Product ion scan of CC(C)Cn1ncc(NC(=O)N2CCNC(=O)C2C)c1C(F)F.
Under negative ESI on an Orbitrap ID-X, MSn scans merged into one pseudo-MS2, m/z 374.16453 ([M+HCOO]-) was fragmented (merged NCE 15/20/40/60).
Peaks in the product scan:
| m/z (Th) | INTENSITY |
| ----- | ----- |
| 41.99825 | 238 |
| 111.05634 | 41 |
| 133.02827 | 31 |
| 156.02611 | 30 |
| 176.11928 | 21 |
| 232.12004 | 35 |
| 245.14050 | 34 |
| 260.15140 | 22 |
| 288.14650 | 94 |
| 328.15906 | 999 |
